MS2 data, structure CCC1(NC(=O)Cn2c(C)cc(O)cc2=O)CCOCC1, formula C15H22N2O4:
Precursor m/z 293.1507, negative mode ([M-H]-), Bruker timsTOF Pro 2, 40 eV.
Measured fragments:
strong (>30%): 94.065 96.045 124.040 136.040 138.056 164.035 293.150
medium (5-30%): 81.033 92.050 111.045 120.045 122.024 149.012 211.108 225.160
weak (<5%): 94.029
